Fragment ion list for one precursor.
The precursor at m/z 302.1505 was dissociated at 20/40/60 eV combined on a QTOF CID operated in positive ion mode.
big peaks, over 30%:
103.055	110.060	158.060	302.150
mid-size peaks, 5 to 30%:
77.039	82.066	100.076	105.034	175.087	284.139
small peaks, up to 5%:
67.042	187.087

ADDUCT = [M+H]+
FORMULA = C16H19N3O3
SMILES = O=C(NCc1ncc(-c2ccccc2)o1)C1(O)CCCNC1
